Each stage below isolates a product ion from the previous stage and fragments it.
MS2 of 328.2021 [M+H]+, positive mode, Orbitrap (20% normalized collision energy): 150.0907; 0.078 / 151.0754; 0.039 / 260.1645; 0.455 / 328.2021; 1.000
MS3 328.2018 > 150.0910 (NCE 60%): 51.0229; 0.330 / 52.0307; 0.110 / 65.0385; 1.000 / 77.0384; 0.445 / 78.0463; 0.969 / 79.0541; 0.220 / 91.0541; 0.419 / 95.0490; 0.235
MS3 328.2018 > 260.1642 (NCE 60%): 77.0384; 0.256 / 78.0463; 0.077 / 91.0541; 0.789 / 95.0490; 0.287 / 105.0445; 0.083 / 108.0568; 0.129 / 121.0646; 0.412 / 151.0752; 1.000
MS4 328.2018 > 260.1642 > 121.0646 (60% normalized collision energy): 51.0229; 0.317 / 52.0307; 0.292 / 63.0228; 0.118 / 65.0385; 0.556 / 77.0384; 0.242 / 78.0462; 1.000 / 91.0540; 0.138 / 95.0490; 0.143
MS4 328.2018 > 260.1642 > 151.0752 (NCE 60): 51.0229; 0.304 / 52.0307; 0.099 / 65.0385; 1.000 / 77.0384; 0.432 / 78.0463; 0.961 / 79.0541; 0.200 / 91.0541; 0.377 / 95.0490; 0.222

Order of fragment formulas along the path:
C19H26N3O2+ -(C10H14N2O)-> C9H12NO+
C19H26N3O2+ -(C3H4N2)-> C16H22NO2+ -(C8H13NO)-> C8H9O+
C19H26N3O2+ -(C3H4N2)-> C16H22NO2+ -(C7H11N)-> C9H11O2+
formula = C19H25N3O2
smiles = COc1cc(CN2C3CCC2CC(n2cccn2)C3)cc(OC)c1
